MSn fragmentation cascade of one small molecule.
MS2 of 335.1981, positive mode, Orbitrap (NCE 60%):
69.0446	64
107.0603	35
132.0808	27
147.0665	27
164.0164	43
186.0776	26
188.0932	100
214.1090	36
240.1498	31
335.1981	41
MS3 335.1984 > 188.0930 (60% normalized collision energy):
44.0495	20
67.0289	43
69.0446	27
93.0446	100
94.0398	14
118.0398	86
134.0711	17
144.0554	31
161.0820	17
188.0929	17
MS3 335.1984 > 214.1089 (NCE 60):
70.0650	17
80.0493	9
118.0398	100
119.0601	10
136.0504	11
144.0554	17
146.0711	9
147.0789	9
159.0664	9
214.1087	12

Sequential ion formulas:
C19H23N6+ -(C10H13N)-> C9H10N5+
C19H23N6+ -(C8H11N)-> C11H12N5+
ADDUCT	[M+H]+
FORMULA	C19H22N6
SMILES	Cc1ccc(C)c(N2CCN(c3cc(-n4ccnc4)ncn3)CC2)c1
NAME	4-[4-(2,5-dimethylphenyl)piperazin-1-yl]-6-(1H-imidazol-1-yl)pyrimidine
